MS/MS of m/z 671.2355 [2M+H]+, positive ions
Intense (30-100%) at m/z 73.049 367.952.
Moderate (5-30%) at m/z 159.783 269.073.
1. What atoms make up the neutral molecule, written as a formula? C15H18ClN5O2
2. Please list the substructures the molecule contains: amide; methoxy; pyrrolidine; aryl chloride
3. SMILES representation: COC1CC(c2nnc3n2CCC3)N(C(=O)c2cc(Cl)c[nH]2)C1
4. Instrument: Bruker timsTOF Pro 2
5. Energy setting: 40/60 eV combined
6. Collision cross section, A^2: 234.9
